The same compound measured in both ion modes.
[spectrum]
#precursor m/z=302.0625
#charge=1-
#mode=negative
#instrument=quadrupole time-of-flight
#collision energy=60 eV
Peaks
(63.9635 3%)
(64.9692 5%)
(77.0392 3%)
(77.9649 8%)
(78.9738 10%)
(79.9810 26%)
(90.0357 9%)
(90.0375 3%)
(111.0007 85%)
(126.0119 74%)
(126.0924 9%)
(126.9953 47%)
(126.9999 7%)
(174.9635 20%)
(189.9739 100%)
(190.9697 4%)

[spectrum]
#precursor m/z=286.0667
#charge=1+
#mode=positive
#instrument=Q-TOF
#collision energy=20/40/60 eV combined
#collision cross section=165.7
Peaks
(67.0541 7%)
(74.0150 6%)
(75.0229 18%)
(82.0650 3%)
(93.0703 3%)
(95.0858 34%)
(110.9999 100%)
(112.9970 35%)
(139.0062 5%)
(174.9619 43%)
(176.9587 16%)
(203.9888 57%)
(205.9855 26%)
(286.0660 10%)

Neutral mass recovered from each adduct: 303.0698 from 302.0625 as [M-H]-, 303.0700 from 286.0667 as [M+H-H2O]+.
{"formula": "C13H18ClNO3S", "fragments": "from the [M-H]- precursor, 189.9739 C6H5ClNO2S-; 174.9635 C6H4ClO2S-; 111.0007 C6H4Cl-; 79.9810 H2NO2S-; 78.9738 HNO2S-", "smiles": "O=S(=O)(NCC(O)C1CCCC1)c1cccc(Cl)c1"}
